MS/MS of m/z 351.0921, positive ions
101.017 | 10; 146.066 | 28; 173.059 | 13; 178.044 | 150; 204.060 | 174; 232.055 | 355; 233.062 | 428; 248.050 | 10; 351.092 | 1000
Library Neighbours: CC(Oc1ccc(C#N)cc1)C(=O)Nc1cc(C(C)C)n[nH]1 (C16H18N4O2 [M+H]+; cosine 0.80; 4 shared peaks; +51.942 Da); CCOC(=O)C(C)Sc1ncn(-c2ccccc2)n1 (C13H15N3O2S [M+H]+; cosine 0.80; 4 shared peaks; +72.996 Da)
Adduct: [M+H]+
Formula: C18H14N4O2S
Fragments: 232.055 C11H10N3OS+; 204.060 C10H10N3S+; 178.044 C8H8N3S+
Rdbe: 14
Smiles: CC(Oc1ccc(C#N)cc1)C(=O)Nc1nc(-c2ccccc2)ns1
Name: 2-(4-cyanophenoxy)-N-(3-phenyl-1,2,4-thiadiazol-5-yl)propanamide
Instrument: Bruker timsTOF Pro 2
Collision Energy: 20 eV
Ccs: 191.1
